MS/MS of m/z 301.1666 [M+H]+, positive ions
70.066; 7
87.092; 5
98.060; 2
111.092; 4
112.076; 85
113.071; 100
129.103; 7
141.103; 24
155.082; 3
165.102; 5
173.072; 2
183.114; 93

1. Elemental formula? C16H20N4O2
2. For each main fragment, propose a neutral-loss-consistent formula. 183.114 C9H15N2O2+; 141.103 C7H13N2O+; 129.103 C6H13N2O+; 113.071 C5H9N2O+; 112.076 C6H10NO+
3. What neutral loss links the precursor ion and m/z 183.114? C7H6N2
4. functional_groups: amide, benzene ring, piperazine, imidazole
5. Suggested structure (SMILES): CC(=O)N1CCN(C(=O)CCn2cnc3ccccc32)CC1
6. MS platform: Bruker timsTOF Pro 2
7. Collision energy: 40 eV
8. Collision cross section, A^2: 163.1
